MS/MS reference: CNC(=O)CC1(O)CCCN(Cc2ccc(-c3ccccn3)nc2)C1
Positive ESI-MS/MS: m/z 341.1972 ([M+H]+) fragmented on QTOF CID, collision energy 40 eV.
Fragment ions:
96.081 | 22,
141.058 | 25,
142.065 | 99,
144.081 | 45,
157.076 | 39,
169.077 | 999,
171.092 | 629,
264.150 | 25
